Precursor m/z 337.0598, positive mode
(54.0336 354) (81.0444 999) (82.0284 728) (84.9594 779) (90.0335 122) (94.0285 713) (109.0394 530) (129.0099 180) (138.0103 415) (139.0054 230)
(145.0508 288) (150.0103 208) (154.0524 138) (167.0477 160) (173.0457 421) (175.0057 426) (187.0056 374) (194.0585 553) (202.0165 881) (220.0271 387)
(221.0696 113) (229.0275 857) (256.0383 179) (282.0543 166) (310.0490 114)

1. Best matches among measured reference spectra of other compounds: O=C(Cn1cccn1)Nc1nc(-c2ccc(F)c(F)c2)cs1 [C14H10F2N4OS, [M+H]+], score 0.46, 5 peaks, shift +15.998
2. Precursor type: [M+H]+
3. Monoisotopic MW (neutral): 336.0526
4. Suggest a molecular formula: C16H9ClN6O
5. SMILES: Clc1ccccc1-n1ncc2c1ncn1nc(-c3ccco3)nc21
6. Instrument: Orbitrap ID-X
7. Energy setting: NCE 60
